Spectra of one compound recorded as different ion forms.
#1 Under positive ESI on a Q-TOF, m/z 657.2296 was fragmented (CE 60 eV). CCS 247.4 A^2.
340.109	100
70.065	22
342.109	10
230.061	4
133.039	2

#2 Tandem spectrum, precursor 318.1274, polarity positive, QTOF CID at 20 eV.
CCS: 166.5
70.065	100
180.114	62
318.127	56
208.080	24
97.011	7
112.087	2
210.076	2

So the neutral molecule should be 317.1202 from 657.2296 as [2M+Na]+; 317.1201 from 318.1274 as [M+H]+.
Q: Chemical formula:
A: C16H19N3O2S
Q: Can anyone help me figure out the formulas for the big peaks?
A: from the [M+H]+ precursor, 208.080 C11H14NOS+, 180.114 C9H14N3O+, 97.011 C5H5S+, 70.065 C4H8N+
Q: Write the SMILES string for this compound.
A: O=C(CCc1cccs1)N1CCCC1c1noc(C2CC2)n1
